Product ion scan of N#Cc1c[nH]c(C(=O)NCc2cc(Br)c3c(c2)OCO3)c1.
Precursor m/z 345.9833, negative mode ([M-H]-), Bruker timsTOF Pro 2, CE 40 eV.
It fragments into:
# dominant (over 30%)
91.0309 [C5H3N2-]
# intermediate (5 to 30%)
78.9194 [Br-], 120.0460 [C7H6NO-], 197.9545 [C7H5BrNO-], 227.9664 [C8H7BrNO2-], 345.9840 [C14H9BrN3O3-]
# minor (up to 5%)
116.0246 [C6H2N3-], 118.0295 [C7H4NO-], 225.9495 [C8H5BrNO2-]
Ion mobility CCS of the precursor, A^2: 175.5
